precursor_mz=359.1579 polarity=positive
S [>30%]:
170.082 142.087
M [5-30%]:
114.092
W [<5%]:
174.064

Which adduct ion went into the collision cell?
[M+H]+
Formula:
C17H21F3N2O3
Label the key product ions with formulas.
170.082 C8H12NO3+; 142.087 C7H12NO2+; 114.092 C6H12NO+
Contained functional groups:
amide; lactam; alcohol; benzene ring; trifluoromethyl
Structure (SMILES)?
Cc1cc(C(F)(F)F)ccc1CNC(=O)CN1CCCCC(O)C1=O
Instrument:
Bruker timsTOF Pro 2
Energy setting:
20 eV
Collision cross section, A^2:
186.6
